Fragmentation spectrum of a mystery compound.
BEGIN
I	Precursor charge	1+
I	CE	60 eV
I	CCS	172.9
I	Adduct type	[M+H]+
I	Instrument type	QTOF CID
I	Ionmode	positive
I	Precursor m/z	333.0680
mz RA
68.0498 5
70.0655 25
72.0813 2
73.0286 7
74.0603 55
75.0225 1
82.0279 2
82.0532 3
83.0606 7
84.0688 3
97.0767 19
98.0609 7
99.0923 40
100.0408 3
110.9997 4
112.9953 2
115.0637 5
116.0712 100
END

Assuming [M+H]+, subtracting the adduct gives 333.0680 - 1.0073 = 332.0607 Da for the neutral.
Formula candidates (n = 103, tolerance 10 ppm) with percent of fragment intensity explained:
C11H16N4O4S2 -1.7 ppm, 100%
C9H10F2N8O2S -2.5 ppm, 100%
C10H11F2N6O3P +2.7 ppm, 100%
C13H17ClN2O4S +2.9 ppm, 100%
C11H10F6N2O3 +3.5 ppm, 100%
Coverage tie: C13H17ClN2O4S and C11H16N4O4S2. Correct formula C13H17ClN2O4S, mass error +2.9 ppm, RDBE 6.
Main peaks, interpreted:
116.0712 C5H10NO2+, loss of C8H8ClNO2S
99.0923 C5H11N2+, loss of C8H7ClO4S
98.0609 C5H8NO+, loss of C8H10ClNO3S
97.0767 C5H9N2+, loss of C8H9ClO4S
83.0606 C4H7N2+, loss of C9H11ClO4S
74.0603 C3H8NO+, loss of C10H10ClNO3S
70.0655 C4H8N+, loss of C9H10ClNO4S
Portions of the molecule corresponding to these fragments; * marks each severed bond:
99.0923 *CN1CCN(*)CC1
97.0767 *CN1CCN(*)CC1
83.0606 *N1CCN(*)CC1
Identification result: 3-[4-(2-chlorobenzenesulfonyl)piperazin-1-yl]propanoic acid (C13H17ClN2O4S) with SMILES O=C(O)CCN1CCN(S(=O)(=O)c2ccccc2Cl)CC1.
